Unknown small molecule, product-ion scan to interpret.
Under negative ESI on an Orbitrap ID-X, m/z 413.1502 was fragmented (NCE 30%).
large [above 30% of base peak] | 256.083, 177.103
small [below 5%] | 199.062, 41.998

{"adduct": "[M+Cl]-", "formula": "C20H22N6O2", "smiles": "Cc1cccc(C)c1NC(=O)CNC(=O)NCc1ccnc(-n2ccnc2)c1"}
